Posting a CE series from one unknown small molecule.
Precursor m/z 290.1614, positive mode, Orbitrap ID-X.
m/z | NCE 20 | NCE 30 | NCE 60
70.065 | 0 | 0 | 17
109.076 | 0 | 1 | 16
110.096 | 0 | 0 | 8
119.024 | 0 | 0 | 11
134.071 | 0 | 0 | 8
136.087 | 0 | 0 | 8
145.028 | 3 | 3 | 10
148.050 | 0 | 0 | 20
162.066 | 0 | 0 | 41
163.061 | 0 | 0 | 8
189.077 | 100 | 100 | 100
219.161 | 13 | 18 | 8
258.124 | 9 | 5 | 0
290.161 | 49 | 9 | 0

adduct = [M+H]+
fragments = 189.077 C9H9N4O+, 148.050 C7H6N3O+, 109.076 C6H9N2+, 70.065 C4H8N+
formula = C14H19N5O2
smiles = COCCN1CCN(c2nccc3c(=O)[nH]cnc23)CC1
